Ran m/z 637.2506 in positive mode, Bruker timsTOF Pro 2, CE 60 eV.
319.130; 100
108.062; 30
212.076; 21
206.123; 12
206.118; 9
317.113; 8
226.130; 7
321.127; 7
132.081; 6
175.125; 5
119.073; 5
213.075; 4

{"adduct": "[2M+H]+", "formula": "C14H20F2N2O2S", "fragments": "317.113 C14H19F2N2O2S+, 132.081 C9H10N+, 108.062 C4H8F2N+", "groups": "sulfone; tertiary amine; aniline nitrogen; benzene ring; piperazine", "smiles": "CCS(=O)(=O)c1ccc(N2CCN(CC(F)F)CC2)cc1"}
